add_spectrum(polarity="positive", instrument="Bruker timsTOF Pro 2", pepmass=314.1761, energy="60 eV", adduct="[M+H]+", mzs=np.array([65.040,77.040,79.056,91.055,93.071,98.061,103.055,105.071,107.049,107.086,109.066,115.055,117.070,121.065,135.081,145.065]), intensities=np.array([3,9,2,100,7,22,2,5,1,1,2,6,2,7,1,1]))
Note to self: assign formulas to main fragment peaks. 121.065 C8H9O+, 98.061 C5H8NO+, 93.071 C7H9+, 91.055 C7H7+, 77.040 C6H5+
What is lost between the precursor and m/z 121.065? C11H15NO2
Identify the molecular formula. C19H23NO3
DBE: 9
Which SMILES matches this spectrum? Cc1ccc(OCCNC(=O)CCOc2cccc(C)c2)cc1
